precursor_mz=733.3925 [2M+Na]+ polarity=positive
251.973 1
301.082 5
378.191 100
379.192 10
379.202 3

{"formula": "C19H25N5O2", "precursor_ion": "C38H50N10NaO4+", "instrument": "Bruker timsTOF Pro 2", "collision_energy": "stepped 20/40/60 eV"}
